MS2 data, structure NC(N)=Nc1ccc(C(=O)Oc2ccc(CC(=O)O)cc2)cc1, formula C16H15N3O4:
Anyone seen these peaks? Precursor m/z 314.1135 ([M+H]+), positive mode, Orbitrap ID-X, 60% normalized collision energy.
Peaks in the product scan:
#mass/charge,rel_int,Ion
43.029,6,CH3N2+
79.054,6,C6H7+
90.034,4,
92.049,6,
93.057,4,
104.026,3,C7H4O+
110.060,2,
117.045,4,C7H5N2+
118.052,18,C7H6N2+
120.044,59,
135.055,5,C7H7N2O+
135.079,22,C7H9N3+
145.040,100,C8H5N2O+
150.042,3,
167.069,5,
